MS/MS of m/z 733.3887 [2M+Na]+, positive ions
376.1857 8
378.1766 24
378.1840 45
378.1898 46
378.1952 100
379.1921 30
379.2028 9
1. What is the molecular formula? C19H25N5O2
2. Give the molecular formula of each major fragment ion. 378.1898 C19H25N5NaO2+
3. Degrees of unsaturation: 10
4. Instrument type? Bruker timsTOF Pro 2
5. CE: 20 eV
6. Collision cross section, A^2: 271.9
